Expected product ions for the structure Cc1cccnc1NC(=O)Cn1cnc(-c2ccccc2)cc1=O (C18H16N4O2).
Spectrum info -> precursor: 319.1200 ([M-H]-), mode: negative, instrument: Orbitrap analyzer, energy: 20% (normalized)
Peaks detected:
171.0554[36]; 185.0709[100]; 203.0815[12]; 319.1188[38]
